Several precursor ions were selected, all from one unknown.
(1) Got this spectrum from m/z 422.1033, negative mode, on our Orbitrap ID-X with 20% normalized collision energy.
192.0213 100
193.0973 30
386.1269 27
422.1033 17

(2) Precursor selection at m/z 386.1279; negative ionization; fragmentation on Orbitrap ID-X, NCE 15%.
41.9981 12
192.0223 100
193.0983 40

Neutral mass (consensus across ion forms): 387.1339 from 422.1033 as [M+Cl]-; 387.1352 from 386.1279 as [M-H]-
FORMULA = C20H22ClN3O3
FRAGMENTS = from the [M+Cl]- precursor, 386.1269 C20H21ClN3O3-, 192.0213 C10H7ClNO-
SMILES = O=C(NC1CC(=O)N(c2ccc(Cl)cc2)C1)N(CCO)Cc1ccccc1
